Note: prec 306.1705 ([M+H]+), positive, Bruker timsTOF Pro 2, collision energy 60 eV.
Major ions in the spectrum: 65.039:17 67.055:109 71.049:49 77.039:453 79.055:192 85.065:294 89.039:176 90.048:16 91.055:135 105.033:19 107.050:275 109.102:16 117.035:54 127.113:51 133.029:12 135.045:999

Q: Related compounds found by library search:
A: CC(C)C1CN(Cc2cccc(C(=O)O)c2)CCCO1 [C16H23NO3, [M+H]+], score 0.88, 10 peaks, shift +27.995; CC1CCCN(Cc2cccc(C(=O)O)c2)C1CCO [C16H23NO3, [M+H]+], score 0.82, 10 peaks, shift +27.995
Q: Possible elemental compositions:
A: C17H23NO4 (+1.7 ppm), C18H19N5 (-2.7 ppm), C11H24N5O3P (+5.1 ppm); 18 CHNOPSFCl formulas within 10 ppm
Q: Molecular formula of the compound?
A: C17H23NO4
Q: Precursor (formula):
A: C17H24NO4+
Q: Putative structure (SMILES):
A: CC(C)(C(=O)NCc1cccc(C(=O)O)c1)C1CCCCO1
